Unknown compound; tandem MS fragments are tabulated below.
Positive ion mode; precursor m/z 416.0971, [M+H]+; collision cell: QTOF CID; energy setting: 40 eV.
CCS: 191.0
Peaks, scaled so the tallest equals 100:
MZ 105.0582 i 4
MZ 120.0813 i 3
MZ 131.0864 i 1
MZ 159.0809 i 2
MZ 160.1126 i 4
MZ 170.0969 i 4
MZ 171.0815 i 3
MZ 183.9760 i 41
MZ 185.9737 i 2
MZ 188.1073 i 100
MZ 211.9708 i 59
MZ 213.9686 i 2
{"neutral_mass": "415.0895", "precursor_ion": "C20H23BrN3O2+", "fragments": "211.9708 C8H7BrNO+, 188.1073 C12H14NO+, 183.9760 C7H7BrN+, 170.0969 C12H12N+, 160.1126 C11H14N+", "formula": "C20H22BrN3O2", "rdbe": "11", "groups": "amide; lactam; benzene ring; pyridine; aryl bromide", "name": "2-(3-bromo-6-methylpyridin-2-yl)-N-[2-(2-oxopyrrolidin-1-yl)-1-phenylethyl]acetamide", "smiles": "Cc1ccc(Br)c(CC(=O)NC(CN2CCCC2=O)c2ccccc2)n1"}
